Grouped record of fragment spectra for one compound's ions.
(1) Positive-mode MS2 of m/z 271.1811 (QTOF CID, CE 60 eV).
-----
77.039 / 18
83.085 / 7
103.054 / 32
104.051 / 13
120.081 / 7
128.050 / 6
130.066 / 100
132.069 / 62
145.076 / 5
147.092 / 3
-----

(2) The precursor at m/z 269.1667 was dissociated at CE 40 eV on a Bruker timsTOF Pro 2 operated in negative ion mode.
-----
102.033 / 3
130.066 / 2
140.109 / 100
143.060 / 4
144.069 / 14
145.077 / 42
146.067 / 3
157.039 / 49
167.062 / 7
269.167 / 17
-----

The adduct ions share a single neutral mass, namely 270.1738 from 271.1811 as [M+H]+, 270.1740 from 269.1667 as [M-H]-.
Formula: C17H22N2O
Fragments: from the [M+H]+ precursor, 132.069 C8H8N2+, 130.066 C9H8N+, 104.051 C7H6N+, 83.085 C6H11+, 77.039 C6H5+
Smiles: Cc1[nH]c2ccccc2c1NC(=O)CC1(C)CCCC1
Name: N-(2-methyl-1H-indol-3-yl)-2-(1-methylcyclopentyl)acetamide
